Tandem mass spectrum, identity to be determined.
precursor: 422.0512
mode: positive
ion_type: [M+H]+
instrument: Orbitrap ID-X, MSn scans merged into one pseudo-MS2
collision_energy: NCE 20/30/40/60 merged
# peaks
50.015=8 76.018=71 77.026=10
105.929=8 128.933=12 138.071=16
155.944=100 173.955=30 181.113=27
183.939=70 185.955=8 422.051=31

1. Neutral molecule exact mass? 421.0437
2. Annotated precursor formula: C18H18BrFN3O3+
3. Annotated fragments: 183.939 C6H3BrNO+; 155.944 C5H3BrN+; 76.018 C5H2N+
4. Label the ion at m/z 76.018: C5H2N+
5. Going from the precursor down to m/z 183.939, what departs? C12H15FN2O2
6. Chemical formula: C18H17BrFN3O3
7. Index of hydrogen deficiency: 11
8. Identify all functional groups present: ester; amide; aniline nitrogen; benzene ring; pyridine; piperazine; aryl fluoride
9. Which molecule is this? 2-[4-(4-fluorophenyl)piperazin-1-yl]-2-oxoethyl 5-bromopyridine-3-carboxylate
10. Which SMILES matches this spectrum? O=C(OCC(=O)N1CCN(c2ccc(F)cc2)CC1)c1cncc(Br)c1
